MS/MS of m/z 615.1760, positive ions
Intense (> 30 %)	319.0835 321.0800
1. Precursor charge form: [2M+Na]+
2. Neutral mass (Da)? 296.0928
3. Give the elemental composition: C14H17ClN2O3
4. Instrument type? Bruker timsTOF Pro 2
5. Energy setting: 20/40/60 eV combined
6. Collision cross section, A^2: 246.3
